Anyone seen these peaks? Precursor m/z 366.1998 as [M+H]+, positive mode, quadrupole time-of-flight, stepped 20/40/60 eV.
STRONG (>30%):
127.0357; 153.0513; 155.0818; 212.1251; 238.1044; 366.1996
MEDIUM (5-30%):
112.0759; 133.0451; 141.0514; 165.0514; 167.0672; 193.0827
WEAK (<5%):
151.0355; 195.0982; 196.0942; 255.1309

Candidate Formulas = C19H25F2N3O2 (+2.8 ppm), C22H24FN3O (+6.0 ppm), C15H32N3O3PS (+6.4 ppm), C12H22F3N9O (+7.1 ppm), C24H25F2N (-8.2 ppm); 41 CHNOPSFCl formulas within 10 ppm
Formula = C19H25F2N3O2
Fragments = 238.1044 C13H14F2NO+; 212.1251 C12H16F2N+; 167.0672 C10H9F2+; 155.0818 C7H11N2O2+; 153.0513 C9H7F2+; 141.0514 C8H7F2+; 127.0357 C7H5F2+; 112.0759 C6H10NO+
Smiles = CC1(CNC(=O)N2CCC(Cc3cc(F)cc(F)c3)CC2)CCC(=O)N1
Name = 4-[(3,5-difluorophenyl)methyl]-N-[(2-methyl-5-oxopyrrolidin-2-yl)methyl]piperidine-1-carboxamide
